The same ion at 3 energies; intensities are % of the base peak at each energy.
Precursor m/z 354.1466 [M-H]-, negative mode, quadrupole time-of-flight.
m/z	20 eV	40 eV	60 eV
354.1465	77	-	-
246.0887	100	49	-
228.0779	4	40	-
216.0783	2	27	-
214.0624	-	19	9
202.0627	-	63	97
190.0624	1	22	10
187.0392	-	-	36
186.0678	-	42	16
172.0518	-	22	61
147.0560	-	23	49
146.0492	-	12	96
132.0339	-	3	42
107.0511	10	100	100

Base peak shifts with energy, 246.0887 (C12H12N3O3-) first, then 107.0511 (C7H7O-) at the top of the ramp.
FRAGMENTS	246.0887 C12H12N3O3-; 228.0779 C12H10N3O2-; 216.0783 C11H10N3O2-; 214.0624 C11H8N3O2-; 202.0627 C10H8N3O2-; 190.0624 C9H8N3O2-; 186.0678 C10H8N3O-; 172.0518 C9H6N3O-
FORMULA	C19H21N3O4
SMILES	Cc1cccc(OCC(O)CNC(=O)c2ccc3c(c2)[nH]c(=O)n3C)c1
NAME	N-[2-hydroxy-3-(3-methylphenoxy)propyl]-1-methyl-2-oxo-2,3-dihydro-1H-1,3-benzodiazole-5-carboxamide
